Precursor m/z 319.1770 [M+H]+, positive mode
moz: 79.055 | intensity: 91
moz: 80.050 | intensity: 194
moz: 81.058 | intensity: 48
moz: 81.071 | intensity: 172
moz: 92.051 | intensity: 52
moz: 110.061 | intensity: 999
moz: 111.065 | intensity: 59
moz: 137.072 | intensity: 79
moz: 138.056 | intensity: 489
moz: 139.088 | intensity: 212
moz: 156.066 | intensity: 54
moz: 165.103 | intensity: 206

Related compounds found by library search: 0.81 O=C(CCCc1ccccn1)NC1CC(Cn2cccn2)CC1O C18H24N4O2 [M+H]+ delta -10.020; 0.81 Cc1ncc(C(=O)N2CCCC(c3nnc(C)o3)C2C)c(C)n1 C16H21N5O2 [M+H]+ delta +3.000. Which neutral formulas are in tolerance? C16H22N4O3 (+1.7 ppm), C11H23ClN8O (+4.4 ppm), C10H23N8O2P (+4.9 ppm), C16H22F4N2 (-6.9 ppm), C14H21F3N4O (+9.4 ppm); 23 CHNOPSFCl formulas within 10 ppm. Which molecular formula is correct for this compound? C16H22N4O3. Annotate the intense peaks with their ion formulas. 139.088 C7H11N2O+, 138.056 C7H8NO2+, 110.061 C6H8NO+. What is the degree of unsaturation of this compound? 8. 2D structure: CCCc1nc(C(=O)N2CCCC(c3nnc(C)o3)C2C)co1. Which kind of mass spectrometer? Bruker timsTOF Pro 2. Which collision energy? 60 eV. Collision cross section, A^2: 177.0.
